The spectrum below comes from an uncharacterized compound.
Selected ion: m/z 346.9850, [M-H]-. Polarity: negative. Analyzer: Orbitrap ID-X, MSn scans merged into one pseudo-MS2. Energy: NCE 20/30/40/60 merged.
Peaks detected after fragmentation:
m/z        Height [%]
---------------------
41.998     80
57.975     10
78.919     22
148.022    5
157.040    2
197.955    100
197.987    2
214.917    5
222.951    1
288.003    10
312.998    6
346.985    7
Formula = C15H13BrN2OS
Smiles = O=C(NC(=S)NCc1ccccc1)c1ccc(Br)cc1
